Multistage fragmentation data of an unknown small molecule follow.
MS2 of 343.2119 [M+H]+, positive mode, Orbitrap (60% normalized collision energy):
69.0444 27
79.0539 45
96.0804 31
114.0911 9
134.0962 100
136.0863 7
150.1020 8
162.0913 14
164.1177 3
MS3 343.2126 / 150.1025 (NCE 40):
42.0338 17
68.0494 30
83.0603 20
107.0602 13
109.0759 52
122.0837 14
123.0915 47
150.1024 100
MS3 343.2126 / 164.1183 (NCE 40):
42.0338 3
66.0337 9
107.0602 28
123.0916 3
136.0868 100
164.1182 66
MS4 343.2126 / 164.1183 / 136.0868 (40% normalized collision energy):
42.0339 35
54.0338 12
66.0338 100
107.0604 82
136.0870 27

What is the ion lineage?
C19H27N4O2+, minus C11H15NO2 gives C8H12N3+
C19H27N4O2+, minus C10H13NO2 gives C9H14N3+, minus C2H4 gives C7H10N3+
Formula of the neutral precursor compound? C19H26N4O2. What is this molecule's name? rac-3-(2,6-dimethylpyridin-4-yl)-N-[(1R,2R)-2-hydroxy-4-[(1H-pyrazol-1-yl)methyl]cyclopentyl]propanamide. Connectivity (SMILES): C(=O)(CCc1cc(C)nc(C)c1)NC1CC(Cn2cccn2)CC1O.
